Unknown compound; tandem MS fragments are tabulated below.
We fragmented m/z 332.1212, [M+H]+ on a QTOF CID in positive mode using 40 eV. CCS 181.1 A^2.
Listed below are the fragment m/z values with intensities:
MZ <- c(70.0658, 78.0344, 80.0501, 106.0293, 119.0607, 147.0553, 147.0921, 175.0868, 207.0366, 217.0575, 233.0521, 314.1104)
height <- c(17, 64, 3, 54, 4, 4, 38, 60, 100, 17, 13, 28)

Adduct [M+H]+ -> M = 332.1212 - 1.0073 = 331.1139 Da
How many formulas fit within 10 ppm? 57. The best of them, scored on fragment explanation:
C12H13N9O3 -0.6 ppm, 100%
C12H21N5O2S2 +0.8 ppm, 100%
C17H15F2N3O2 +2.1 ppm, 100%
C11H17N5O7 +3.4 ppm, 100%
Same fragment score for C17H15F2N3O2 and C12H13N9O3; reported formula C17H15F2N3O2 (error +2.1 ppm, RDBE 11).
Fragment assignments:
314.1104 C17H14F2N3O+, loss of water (H2O)
233.0521 C12H7F2N2O+, loss of C5H9NO
217.0575 C12H7F2N2+, loss of C5H9NO2
175.0868 C10H11N2O+, loss of C7H5F2NO
147.0921 C9H11N2+, loss of C8H5F2NO2
147.0553 C8H7N2O+, loss of C9H9F2NO
119.0607 C7H7N2+, loss of C10H9F2NO2
106.0293 C6H4NO+, loss of C11H12F2N2O
70.0658 C4H8N+, loss of C13H8F2N2O2; pyrrolinium (proline/pyrrolidine immonium)
Rough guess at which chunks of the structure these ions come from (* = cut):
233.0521 *c1cccc(C(=O)Nc2ccc(F)c(F)c2)n1
175.0868 *c1cccc(C(=O)N2CCCC2)n1
70.0658 *N1CCCC1
Final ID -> c1cc(F)c(F)cc1NC(=O)c1cccc(C(=O)N2CCCC2)n1 | C17H15F2N3O2
